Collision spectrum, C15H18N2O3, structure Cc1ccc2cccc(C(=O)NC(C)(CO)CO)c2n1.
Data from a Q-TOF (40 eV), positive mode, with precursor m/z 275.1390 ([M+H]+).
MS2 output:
170.061:100[C11H8NO+] 142.066:40[C10H8N+] 169.077:35[C11H9N2+] 115.055:20
CCS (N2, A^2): 163.6
